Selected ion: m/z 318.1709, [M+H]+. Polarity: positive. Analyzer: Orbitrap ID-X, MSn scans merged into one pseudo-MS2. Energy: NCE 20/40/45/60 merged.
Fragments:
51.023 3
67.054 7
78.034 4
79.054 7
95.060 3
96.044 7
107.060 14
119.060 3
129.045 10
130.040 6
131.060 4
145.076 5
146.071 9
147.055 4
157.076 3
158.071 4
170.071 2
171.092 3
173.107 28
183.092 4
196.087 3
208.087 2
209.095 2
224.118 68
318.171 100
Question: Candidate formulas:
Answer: C19H19N5 (-1.3 ppm), C10H25ClFN5O3 (+2.0 ppm), C9H25FN5O4P (+2.5 ppm), C18H23NO4 (+2.9 ppm); 14 CHNOPSFCl formulas within 5 ppm
Question: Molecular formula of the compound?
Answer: C19H19N5
Question: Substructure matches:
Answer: benzene ring; pyridine; pyrrolidine
Question: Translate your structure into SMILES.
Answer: c1ccc(N2CC3CCN(c4cnc5ccccc5n4)C3C2)nc1
Question: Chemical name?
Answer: 2-[5-(pyridin-2-yl)-octahydropyrrolo[3,4-b]pyrrol-1-yl]quinoxaline
